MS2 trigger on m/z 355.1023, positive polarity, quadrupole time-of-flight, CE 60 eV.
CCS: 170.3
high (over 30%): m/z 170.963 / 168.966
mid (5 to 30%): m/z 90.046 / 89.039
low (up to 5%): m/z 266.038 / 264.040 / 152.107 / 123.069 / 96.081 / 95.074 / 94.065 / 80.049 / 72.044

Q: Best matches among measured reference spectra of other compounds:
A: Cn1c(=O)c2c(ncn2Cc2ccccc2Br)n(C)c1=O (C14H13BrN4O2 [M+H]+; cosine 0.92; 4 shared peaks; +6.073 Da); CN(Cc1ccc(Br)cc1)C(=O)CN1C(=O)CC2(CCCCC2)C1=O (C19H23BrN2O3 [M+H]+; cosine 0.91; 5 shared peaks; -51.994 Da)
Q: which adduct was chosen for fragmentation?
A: [M+H]+
Q: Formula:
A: C16H23BrN2O2
Q: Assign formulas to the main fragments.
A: 168.966 C7H6Br+; 96.081 C6H10N+; 90.046 C7H6+; 89.039 C7H5+; 72.044 C3H6NO+
Q: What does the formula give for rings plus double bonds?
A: 6
Q: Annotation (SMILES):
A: CN(C)C(=O)CC1(O)CCCN(Cc2ccccc2Br)C1
